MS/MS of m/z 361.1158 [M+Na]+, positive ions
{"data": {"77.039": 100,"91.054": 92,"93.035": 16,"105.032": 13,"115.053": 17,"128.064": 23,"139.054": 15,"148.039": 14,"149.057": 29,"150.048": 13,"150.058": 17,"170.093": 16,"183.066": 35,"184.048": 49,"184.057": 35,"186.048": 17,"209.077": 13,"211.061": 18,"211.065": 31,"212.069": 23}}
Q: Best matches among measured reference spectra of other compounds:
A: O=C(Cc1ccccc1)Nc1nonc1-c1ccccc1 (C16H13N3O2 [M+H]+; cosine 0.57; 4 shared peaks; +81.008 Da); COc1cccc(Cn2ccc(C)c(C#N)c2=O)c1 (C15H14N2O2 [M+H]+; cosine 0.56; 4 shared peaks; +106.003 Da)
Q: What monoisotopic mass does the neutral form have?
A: 338.1267
Q: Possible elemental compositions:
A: C19H18N2O4 (-0.2 ppm), C12H18N8O2S (-2.3 ppm), C17H23FN2S2 (-6.2 ppm); 72 CHNOPSFCl formulas within 10 ppm
Q: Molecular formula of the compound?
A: C19H18N2O4
Q: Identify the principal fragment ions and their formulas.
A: 211.065 C13H9NO2+; 91.054 C7H7+; 77.039 C6H5+
Q: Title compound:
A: 5-(methoxymethyl)-N-methyl-N-(2-phenoxyphenyl)-1,2-oxazole-3-carboxamide
Q: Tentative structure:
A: COCc1cc(C(=O)N(C)c2ccccc2Oc2ccccc2)no1
Q: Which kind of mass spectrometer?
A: Bruker timsTOF Pro 2
Q: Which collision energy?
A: 60 eV
Q: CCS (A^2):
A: 186.6
